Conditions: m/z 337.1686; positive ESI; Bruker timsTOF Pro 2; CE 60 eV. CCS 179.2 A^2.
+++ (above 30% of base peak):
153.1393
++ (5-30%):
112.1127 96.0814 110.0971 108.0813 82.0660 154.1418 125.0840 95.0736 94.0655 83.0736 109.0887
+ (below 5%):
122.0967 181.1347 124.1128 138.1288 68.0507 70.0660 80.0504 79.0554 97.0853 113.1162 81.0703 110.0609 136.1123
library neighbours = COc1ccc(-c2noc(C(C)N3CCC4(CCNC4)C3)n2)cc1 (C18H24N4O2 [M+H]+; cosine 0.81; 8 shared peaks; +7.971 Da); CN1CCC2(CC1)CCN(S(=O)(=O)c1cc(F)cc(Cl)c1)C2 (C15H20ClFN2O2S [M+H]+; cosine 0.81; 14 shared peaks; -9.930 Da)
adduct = [M+H]+
candidate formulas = C18H25ClN2O2 (+2.6 ppm), C14H29N2O3PS (-6.9 ppm), C11H21F5N4O2 (+8.5 ppm); 45 CHNOPSFCl formulas within 10 ppm
formula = C18H25ClN2O2
fragments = 153.1393 C9H17N2+, 112.1127 C7H14N+, 96.0814 C6H10N+
rdbe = 7
name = 2-(2-chloro-6-methylphenoxy)-1-{8-methyl-2,8-diazaspiro[4.5]decan-2-yl}ethan-1-one
smiles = Cc1cccc(Cl)c1OCC(=O)N1CCC2(CCN(C)CC2)C1
